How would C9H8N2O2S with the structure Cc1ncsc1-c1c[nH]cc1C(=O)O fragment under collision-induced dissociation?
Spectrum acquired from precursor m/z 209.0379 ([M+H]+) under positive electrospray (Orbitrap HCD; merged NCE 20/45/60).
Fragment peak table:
over 30% at m/z 209.0382 [C9H9N2O2S+].
5 to 30% at m/z 94.0649, 109.0104, 119.0602, 120.0442, 136.0214, 163.0325 [C8H7N2S+], 164.0165, 165.0481 [C8H9N2S+], 191.0274 [C9H7N2OS+].
up to 5% at m/z 70.9948, 92.0492, 94.0285 [C5H4NO+], 104.0492, 105.0571, 138.0371.
